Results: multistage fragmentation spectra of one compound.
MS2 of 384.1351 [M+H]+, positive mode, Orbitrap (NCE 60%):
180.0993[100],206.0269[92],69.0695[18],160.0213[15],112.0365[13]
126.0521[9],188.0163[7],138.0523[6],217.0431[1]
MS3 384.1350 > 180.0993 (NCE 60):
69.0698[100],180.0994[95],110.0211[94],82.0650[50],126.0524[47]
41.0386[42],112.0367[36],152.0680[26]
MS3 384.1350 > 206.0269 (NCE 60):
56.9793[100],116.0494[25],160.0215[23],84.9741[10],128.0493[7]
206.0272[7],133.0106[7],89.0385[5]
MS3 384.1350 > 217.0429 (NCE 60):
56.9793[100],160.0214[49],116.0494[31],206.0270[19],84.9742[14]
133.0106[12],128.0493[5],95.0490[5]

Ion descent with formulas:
C18H21F3N3OS+ -(C10H8N2OS)-> C8H13F3N+
C18H21F3N3OS+ -(C7H12F3N)-> C11H9N2OS+
1. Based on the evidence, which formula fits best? C18H20F3N3OS
2. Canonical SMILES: O=C(NCC1CCN(CC(F)(F)F)CC1)c1csc(-c2ccccc2)n1
